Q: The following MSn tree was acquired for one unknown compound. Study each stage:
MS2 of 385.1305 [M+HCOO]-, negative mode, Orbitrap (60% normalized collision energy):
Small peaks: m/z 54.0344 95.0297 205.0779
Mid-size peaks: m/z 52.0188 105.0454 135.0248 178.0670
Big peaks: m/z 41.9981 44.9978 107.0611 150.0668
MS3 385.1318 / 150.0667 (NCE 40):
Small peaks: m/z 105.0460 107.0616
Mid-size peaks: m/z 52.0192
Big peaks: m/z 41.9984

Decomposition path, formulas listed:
C19H18FN4O4-, minus C12H10FNO3 gives C7H8N3O-
{"formula": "C18H17FN4O2", "smiles": "O=C(NCCc1coc(-c2ccc(F)cc2)n1)c1n[nH]c2c1CCC2"}
